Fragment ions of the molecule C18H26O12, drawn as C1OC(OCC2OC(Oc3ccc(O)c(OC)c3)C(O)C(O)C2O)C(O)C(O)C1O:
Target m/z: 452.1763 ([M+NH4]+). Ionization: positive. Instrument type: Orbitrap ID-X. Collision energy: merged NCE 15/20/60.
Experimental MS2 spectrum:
141.0546 100
109.0282 73
115.0388 65
73.0281 57
57.0333 40
85.0281 29
267.0864 28
69.0332 28
145.0494 27
237.0760 25
295.1027 25
97.0282 24
150.0760 22
133.0494 20
259.0813 18
127.0387 16
255.0865 15
241.0707 12
45.0334 12
303.1082 11
